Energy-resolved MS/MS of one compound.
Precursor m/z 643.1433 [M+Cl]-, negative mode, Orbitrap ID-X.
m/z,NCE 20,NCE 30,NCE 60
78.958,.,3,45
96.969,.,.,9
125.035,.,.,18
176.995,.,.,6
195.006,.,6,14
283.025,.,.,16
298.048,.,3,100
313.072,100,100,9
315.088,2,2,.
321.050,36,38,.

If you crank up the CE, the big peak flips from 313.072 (C17H13O6-) to 298.048 (C16H10O6-).
- So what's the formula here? C28H32O15
- Suggested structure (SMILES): COc1ccc(-c2coc3cc(OC4OC(COC5OCC(O)C(O)C5O)C(O)C(O)C4O)c(OC)c(O)c3c2=O)cc1
- Which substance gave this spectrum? Kakkalide
